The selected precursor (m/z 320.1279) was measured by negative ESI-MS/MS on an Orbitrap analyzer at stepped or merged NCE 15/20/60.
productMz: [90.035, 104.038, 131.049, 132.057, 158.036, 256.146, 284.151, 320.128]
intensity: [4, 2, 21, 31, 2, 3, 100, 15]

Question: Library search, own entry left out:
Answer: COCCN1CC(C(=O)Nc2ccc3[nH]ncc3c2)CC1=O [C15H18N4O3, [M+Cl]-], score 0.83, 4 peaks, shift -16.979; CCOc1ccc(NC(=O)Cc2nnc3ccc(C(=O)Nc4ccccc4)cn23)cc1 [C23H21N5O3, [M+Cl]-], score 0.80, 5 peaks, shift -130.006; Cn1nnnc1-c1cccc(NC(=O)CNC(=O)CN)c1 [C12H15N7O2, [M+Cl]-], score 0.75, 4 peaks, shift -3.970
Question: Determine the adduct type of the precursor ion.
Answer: [M+Cl]-
Question: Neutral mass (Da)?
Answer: 285.1590
Question: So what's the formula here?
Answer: C15H19N5O
Question: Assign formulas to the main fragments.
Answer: 284.151 C15H18N5O-, 90.035 C6H4N-
Question: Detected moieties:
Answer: amide, benzene ring
Question: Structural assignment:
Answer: O=C(CC1CCCCC1)Nc1cccc(-n2cnnn2)c1
Question: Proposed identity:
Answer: 2-CYCLOHEXYL-N-[3-(1H-1,2,3,4-TETRAAZOL-1-YL)PHENYL]ACETAMIDE
